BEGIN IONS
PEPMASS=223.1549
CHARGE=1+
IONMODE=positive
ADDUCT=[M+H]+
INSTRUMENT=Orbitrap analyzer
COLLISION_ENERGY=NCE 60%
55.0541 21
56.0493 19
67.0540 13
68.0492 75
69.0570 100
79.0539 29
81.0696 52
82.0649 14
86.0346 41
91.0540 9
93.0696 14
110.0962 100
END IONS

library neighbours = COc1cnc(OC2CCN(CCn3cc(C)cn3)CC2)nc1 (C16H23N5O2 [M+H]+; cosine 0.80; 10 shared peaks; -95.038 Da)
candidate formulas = C11H18N4O (-2.0 ppm), C10H22O5 (+4.1 ppm)
formula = C11H18N4O
fragments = 110.0962 C7H12N+; 86.0346 C2H4N3O+; 81.0696 C6H9+; 79.0539 C6H7+; 69.0570 C4H7N+; 68.0492 C4H6N+; 56.0493 C3H6N+; 55.0541 C4H7+
smiles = CCn1c(C2NCCC2C2CC2)n[nH]c1=O
